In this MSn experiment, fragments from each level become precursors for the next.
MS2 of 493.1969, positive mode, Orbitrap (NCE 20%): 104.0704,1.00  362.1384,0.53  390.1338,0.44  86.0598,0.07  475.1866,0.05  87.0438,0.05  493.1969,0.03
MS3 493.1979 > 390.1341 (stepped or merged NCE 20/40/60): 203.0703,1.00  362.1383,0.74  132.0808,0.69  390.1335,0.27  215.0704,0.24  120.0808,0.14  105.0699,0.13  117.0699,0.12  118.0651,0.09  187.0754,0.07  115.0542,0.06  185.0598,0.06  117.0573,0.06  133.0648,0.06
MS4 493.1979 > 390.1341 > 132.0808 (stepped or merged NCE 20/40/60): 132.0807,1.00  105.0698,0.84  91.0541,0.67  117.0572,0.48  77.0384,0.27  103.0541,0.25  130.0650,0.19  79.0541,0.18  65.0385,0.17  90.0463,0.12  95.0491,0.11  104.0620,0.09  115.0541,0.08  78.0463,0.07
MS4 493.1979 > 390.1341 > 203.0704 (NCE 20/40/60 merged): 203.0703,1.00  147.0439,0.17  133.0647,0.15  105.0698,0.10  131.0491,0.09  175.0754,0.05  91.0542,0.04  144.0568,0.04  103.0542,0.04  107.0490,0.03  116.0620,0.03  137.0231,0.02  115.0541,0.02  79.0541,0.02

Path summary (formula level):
C27H29N2O7+ -(C4H9NO2)-> C23H20NO5+ -(C14H10O5)-> C9H10N+
C27H29N2O7+ -(C4H9NO2)-> C23H20NO5+ -(C11H9NO2)-> C12H11O3+
adduct	[M+H]+
formula	C27H28N2O7
smiles	O=C(O)CCCNC(=O)C(Cc1ccccc1)NC(=O)COc1ccc2c3c(c(=O)oc2c1)CCC3
